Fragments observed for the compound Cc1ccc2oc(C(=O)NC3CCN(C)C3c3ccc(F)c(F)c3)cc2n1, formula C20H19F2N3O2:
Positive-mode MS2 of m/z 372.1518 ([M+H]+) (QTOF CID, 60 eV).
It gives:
[104.050, 37] [127.036, 78] [133.047, 58] [134.060, 29] [145.045, 22] [148.077, 46] [153.050, 54] [160.040, 100] [164.043, 22] [179.054, 26]
[194.078, 42] [196.094, 61]
Ion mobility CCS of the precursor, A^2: 193.0
